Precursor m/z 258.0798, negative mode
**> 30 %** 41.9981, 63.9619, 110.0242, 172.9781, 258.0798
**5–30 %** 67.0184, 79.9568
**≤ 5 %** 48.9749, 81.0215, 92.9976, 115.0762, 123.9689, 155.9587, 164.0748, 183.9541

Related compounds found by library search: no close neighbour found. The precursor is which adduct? [M-H]-. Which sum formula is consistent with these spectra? C11H17NO4S. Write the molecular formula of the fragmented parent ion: C11H16NO4S-. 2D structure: S(=O)(=O)(CC(CC)CC)NC(=O)c1ccco1. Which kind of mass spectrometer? Orbitrap ID-X. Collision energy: 45% (normalized).
